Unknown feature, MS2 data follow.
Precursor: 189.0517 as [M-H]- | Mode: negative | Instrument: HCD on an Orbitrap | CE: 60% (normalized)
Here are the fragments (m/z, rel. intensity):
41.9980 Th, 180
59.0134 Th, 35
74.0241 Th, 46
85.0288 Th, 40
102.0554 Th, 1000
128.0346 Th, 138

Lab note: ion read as [M-H]-, so M = 189.0517 + 1.0073 = 190.0590 Da.
Mass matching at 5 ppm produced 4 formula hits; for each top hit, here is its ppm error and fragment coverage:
C6H10N2O5 0.0 ppm, 90%
C12H8F2 -2.3 ppm, 0%
C9H15ClS +3.6 ppm, 0%
C7H14N2S2 -4.5 ppm, 0%
Peak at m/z 102.0554: consistent with C4H8NO2- from C6H10N2O5, impossible for C12H8F2.
Selected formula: C6H10N2O5 (error 0.0 ppm, RDBE 3).
Subformula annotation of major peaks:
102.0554 C4H8NO2-, loss of C2HNO3
85.0288 C4H5O2-, loss of C2H4N2O3
74.0241 C2H4NO2-, loss of C4H5NO3; glycinate
59.0134 C2H3O2-, loss of C4H6N2O3; acetate or sugar cross-ring ion
41.9980 CNO-, loss of C5H9NO4; cyanate
Fragment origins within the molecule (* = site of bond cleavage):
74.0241 *NC(*)C(=O)O
59.0134 *CC(=O)O
Annotated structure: Carglumic acid (C6H10N2O5), C(CC(NC(N)=O)C(=O)O)C(=O)O
Is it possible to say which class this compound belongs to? Organic acids and derivatives > Carboxylic acids and derivatives > Amino acids, peptides, and analogues
Literature-reported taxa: Homo sapiens, Caenorhabditis elegans
